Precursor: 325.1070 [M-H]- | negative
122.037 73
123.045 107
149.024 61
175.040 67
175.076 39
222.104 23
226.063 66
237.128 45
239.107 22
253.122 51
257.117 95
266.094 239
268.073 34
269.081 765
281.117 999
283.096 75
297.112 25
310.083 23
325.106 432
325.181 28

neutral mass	326.1154
candidate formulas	C11H22N2O7S (-1.5 ppm), C19H18O5 (-3.5 ppm), C8H19F4N4O3P (+3.6 ppm); 33 CHNOPSFCl formulas within 5 ppm
formula	C19H18O5
class	Phenylpropanoids and polyketides / Depsides and depsidones
np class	Polyketides / Aromatic polyketides
smiles	c1c(O)cc2c(c1C)C(=O)Oc1c(C)c(O)cc(C(C)=CC)c1O2
name	Unguinol
main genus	Aspergillus
instrument	Orbitrap ID-X
collision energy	30% (normalized)
